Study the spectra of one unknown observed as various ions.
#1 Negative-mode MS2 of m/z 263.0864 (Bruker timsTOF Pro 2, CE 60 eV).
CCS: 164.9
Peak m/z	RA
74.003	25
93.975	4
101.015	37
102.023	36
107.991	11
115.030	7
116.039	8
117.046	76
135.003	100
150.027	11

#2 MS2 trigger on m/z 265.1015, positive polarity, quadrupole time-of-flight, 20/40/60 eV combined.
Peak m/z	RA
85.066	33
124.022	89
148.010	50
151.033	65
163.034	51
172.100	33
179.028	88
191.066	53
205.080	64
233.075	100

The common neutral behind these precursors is 264.0937 from 263.0864 as [M-H]-, 264.0942 from 265.1015 as [M+H]+.
1. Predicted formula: C13H16N2O2S
2. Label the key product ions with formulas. from the [M+H]+ precursor, 233.075 C12H13N2OS+, 205.080 C11H13N2S+, 179.028 C8H7N2OS+, 151.033 C7H7N2S+, 124.022 C6H6NS+
3. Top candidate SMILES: O=C(Nc1sc(CC)cc1C#N)C(OC)C1CC1
